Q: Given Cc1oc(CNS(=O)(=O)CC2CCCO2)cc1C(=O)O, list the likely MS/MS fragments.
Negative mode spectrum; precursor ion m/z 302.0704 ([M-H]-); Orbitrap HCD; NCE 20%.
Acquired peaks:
strong (>30%): 164.038 [C5H10NO3S-] 137.024 [C7H5O3-] 110.061 [C6H8NO-] 302.070 [C12H16NO6S-]
medium (5-30%): 149.027 [C5H9O3S-] 93.034 [C6H5O-] 258.080 [C11H16NO4S-] 63.962 [O2S-]
